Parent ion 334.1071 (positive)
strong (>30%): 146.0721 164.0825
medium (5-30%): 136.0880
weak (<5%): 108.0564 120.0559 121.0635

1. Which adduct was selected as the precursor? [M+H]+
2. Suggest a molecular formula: C15H16ClN5O2
3. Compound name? N-[(5-chloropyridin-2-yl)methyl]-4-hydroxy-1-(pyrimidin-4-yl)pyrrolidine-2-carboxamide
4. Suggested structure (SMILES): O=C(NCc1ccc(Cl)cn1)C1CC(O)CN1c1ccncn1
5. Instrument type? Bruker timsTOF Pro 2
6. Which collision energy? 40 eV
7. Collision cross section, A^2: 181.1
